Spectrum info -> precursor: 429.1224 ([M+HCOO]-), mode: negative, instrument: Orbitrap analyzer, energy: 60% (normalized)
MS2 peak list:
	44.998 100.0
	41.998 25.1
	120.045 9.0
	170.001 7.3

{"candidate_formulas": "C12H23ClFN6O3P (0.0 ppm), C21H21ClN2O3 (+0.3 ppm), C12H17FN10O2S (+0.3 ppm), C17H22FN2O5P (-2.2 ppm); 66 CHNOPSFCl formulas within 5 ppm", "formula": "C21H21ClN2O3", "smiles": "COc1cc(Cl)ccc1C(=O)N1CC2CC(NC(=O)c3ccccc3)C1C2"}
